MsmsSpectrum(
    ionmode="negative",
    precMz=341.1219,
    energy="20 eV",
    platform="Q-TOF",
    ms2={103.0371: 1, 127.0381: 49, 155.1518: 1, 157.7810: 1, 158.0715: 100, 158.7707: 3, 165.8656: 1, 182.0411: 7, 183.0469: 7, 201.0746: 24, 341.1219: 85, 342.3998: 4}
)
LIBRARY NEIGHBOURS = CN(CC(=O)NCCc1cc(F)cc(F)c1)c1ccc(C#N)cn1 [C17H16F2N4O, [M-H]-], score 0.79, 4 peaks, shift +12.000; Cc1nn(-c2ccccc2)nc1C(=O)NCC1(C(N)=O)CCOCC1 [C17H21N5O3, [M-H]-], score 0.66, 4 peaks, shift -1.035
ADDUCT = [M-H]-
NEUTRAL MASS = 342.1292
FORMULA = C18H16F2N4O
SMILES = c1(-c2ccccc2)ncn(CC(=O)NCCc2cc(F)cc(F)c2)n1
